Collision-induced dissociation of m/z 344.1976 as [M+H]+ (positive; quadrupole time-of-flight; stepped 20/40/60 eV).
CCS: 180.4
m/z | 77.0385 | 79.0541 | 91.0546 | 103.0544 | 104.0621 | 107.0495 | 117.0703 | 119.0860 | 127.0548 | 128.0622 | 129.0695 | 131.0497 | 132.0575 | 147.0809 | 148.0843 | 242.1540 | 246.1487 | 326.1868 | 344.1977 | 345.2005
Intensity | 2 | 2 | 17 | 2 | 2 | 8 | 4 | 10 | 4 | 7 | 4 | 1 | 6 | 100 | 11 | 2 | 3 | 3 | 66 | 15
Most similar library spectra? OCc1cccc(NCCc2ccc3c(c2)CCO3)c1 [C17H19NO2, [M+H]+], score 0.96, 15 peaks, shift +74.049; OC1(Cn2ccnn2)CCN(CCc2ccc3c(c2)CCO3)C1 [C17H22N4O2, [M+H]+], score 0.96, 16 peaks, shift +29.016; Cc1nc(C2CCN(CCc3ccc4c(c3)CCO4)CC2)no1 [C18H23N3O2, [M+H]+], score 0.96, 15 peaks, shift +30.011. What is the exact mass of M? 343.1896. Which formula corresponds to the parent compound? C19H25N3O3. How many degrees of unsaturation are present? 9. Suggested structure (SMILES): Cc1noc(CC2(O)CCCN(CCc3ccc4c(c3)CCO4)C2)n1.
